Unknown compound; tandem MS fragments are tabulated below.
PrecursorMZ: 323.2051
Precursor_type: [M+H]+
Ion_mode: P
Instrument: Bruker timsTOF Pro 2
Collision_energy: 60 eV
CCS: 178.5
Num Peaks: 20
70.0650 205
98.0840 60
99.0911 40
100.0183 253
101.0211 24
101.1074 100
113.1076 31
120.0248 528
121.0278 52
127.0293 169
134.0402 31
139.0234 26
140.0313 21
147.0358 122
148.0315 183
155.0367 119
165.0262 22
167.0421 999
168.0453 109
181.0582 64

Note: [M+H]+ assumed; M = 323.2051 - 1.0073 = 322.1978 Da.
10 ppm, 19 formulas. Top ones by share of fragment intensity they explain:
C12H22N10O +0.1 ppm, 60%
C12H30N6S2 +1.5 ppm, 50%
C17H24F2N4 +2.9 ppm, 85%
C11H26N6O5 +4.2 ppm, 50%
Only C17H24F2N4 explains m/z 120.0248, assigning it to C7H3FN+; C12H22N10O does not.
The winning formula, C17H24F2N4, shows a +2.9 ppm deviation and RDBE 7.
Sub-formulas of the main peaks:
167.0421 C8H5F2N2+, loss of C9H20N2
127.0293 C8H3N2+, loss of C9H22F2N2
120.0248 C7H3FN+, loss of C10H22FN3
100.0183 C7H2N+, loss of C10H23F2N3
70.0650 C4H8N+, loss of C13H17F2N3
Fragmentation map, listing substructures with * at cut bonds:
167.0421 *CNc1c(F)cc(C#N)cc1F
Confirmed: CC(C)C(CNc1c(F)cc(C#N)cc1F)N1CCN(C)CC1 (C17H24F2N4).
